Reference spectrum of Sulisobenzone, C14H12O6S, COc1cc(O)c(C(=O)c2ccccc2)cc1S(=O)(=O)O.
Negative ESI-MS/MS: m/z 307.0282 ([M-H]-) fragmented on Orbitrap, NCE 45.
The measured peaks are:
**Tall (>30%)** 79.9569	182.0367	210.0313	211.0393	227.0707	228.0419	228.9801	290.9958	307.0270
**Medium (5-30%)** 80.9648	145.0298	200.0471	212.0471	213.9571	263.0006	264.0086
